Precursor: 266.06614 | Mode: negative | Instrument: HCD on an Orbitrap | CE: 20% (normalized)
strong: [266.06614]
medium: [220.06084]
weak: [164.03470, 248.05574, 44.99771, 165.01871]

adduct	[M-H]-
formula	C12H13NO6
precursor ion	C12H12NO6-
fragments	248.05574 C12H10NO5-, 220.06084 C11H10NO4-, 164.03470 C8H6NO3-
smiles	CC(O)(CNC(=O)c1ccc2c(c1)OCO2)C(=O)O
